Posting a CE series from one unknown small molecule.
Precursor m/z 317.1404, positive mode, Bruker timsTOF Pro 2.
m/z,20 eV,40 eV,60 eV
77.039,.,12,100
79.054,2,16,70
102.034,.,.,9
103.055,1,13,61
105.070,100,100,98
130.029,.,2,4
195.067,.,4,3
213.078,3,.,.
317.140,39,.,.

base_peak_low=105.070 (C8H9+); base_peak_high=77.039 (C6H5+)
Adduct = [M+H]+
Formula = C19H16N4O
Smiles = N#Cc1cccc(C(=O)Nc2ccnn2CCc2ccccc2)c1
